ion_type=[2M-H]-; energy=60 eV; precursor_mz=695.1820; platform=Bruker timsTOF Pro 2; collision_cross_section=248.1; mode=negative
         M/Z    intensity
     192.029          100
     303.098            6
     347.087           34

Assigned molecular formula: C17H17FN2O3S. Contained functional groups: carboxylic acid, amide, benzene ring, pyrrolidine, thiazole, aryl fluoride. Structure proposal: CC1(C(=O)O)CCN(C(=O)c2cnc(Cc3ccc(F)cc3)s2)C1. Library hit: 1-{2-[(4-fluorophenyl)methyl]-1,3-thiazole-5-carbonyl}-3-methylpyrrolidine-3-carboxylic acid.
